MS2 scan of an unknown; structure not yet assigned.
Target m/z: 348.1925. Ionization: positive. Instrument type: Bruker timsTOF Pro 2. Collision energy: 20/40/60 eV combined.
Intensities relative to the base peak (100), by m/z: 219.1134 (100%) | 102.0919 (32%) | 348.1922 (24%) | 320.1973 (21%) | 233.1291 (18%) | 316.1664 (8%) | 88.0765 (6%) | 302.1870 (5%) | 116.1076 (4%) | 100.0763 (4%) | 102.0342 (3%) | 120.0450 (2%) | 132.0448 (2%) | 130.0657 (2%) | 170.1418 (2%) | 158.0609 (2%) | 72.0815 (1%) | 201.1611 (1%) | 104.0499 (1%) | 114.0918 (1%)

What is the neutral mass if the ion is [M+H]+? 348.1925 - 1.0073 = 347.1852 Da.
At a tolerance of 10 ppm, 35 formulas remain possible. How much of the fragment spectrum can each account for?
C11H25N9O2S +0.1 ppm, 96%
C18H25N3O4 +2.1 ppm, 100%
C11H22FN9O3 +6.5 ppm, 96%
Top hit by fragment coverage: C18H25N3O4 [+2.1 ppm, RDBE 8]
Breaking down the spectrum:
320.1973 C17H26N3O3+, loss of carbon monoxide (CO)
316.1664 C17H22N3O3+, loss of methanol (CH4O)
302.1870 C17H24N3O2+, loss of CH2O2
233.1291 C13H17N2O2+, loss of C5H9NO2
219.1134 C12H15N2O2+, loss of C6H11NO2
116.1076 C6H14NO+, loss of C12H12N2O3
102.0919 C5H12NO+, loss of C13H14N2O3
100.0763 C5H10NO+, loss of C13H16N2O3
88.0765 C4H10NO+, loss of C14H16N2O3
Q: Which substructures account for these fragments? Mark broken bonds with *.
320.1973 *CN(CCCN(*)CCOC)CC(O)COc1ccc(C#N)cc1
316.1664 *CCN1CCCN(CC(O)COc2ccc(C#N)cc2)CC1=O
116.1076 *CCCN(*)CCOC
102.0919 *CCN(*)CCOC
Verdict: 4-{2-hydroxy-3-[4-(2-methoxyethyl)-3-oxo-1,4-diazepan-1-yl]propoxy}benzonitrile, formula C18H25N3O4, SMILES COCCN1CCCN(CC(O)COc2ccc(C#N)cc2)CC1=O.
